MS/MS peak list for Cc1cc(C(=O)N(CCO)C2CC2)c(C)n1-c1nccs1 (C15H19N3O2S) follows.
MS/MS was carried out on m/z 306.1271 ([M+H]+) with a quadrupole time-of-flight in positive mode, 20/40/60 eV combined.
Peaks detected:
133.0762 Th / 0.05
136.0219 Th / 0.04
150.0376 Th / 0.05
164.0167 Th / 0.03
177.0484 Th / 0.12
179.0638 Th / 0.03
205.0435 Th / 1.00
207.0403 Th / 0.06
Ion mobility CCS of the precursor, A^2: 170.4
